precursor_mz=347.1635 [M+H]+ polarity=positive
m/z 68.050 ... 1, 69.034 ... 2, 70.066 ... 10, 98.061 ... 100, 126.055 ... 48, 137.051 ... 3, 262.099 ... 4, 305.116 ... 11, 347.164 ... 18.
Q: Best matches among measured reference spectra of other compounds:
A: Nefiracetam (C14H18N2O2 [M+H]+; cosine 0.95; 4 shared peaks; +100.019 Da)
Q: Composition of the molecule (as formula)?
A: C16H19FN6O2
Q: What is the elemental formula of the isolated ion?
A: C16H20FN6O2+
Q: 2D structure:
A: CC(C)n1nnnc1-c1ccc(NC(=O)CN2CCCC2=O)cc1F
Q: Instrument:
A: Bruker timsTOF Pro 2
Q: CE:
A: 20/40/60 eV combined
Q: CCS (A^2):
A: 186.7
